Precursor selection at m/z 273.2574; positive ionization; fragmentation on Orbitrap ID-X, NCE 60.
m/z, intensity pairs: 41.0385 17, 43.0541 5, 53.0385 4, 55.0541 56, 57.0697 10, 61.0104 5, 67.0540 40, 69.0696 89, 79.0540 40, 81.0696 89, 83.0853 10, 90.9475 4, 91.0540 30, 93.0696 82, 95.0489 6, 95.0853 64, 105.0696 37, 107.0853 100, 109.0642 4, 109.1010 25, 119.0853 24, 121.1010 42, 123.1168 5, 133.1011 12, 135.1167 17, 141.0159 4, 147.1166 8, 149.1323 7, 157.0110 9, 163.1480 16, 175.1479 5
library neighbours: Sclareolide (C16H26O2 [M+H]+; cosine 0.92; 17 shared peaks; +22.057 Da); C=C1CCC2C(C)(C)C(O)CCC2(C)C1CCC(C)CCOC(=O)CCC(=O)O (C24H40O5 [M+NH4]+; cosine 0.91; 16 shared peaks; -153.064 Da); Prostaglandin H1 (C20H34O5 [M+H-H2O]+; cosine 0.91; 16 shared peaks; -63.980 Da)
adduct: [M+H-2H2O]+
formula: C20H36O2
precursor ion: C20H33+
fragments: 107.0853 C8H11+; 95.0853 C7H11+; 93.0696 C7H9+; 81.0696 C6H9+; 69.0696 C5H9+
np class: Terpenoids / Diterpenoids / Labdane diterpenoids
groups: alcohol
smiles: C=CC(C)(O)CCC1C(C)(O)CCC2C(C)(C)CCCC21C
name: Sclareol
